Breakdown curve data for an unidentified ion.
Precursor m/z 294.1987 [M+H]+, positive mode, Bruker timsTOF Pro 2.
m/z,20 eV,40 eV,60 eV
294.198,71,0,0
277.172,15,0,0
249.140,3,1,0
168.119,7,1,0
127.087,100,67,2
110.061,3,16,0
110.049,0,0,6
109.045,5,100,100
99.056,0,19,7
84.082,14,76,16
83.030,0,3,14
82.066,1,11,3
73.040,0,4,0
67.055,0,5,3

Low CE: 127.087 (C6H11N2O+) most intense. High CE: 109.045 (C7H6F+) most intense.
Q: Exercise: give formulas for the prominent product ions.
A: 277.172 C16H22FN2O+, 127.087 C6H11N2O+, 110.061 C6H8NO+, 109.045 C7H6F+, 99.056 C4H7N2O+, 84.082 C5H10N+, 82.066 C5H8N+
Q: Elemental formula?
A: C16H24FN3O
Q: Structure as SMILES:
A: C(Cc1ccccc1F)C(C)NC1CCN(C(N)=O)CC1
Q: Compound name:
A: 4-{[4-(2-fluorophenyl)butan-2-yl]amino}piperidine-1-carboxamide
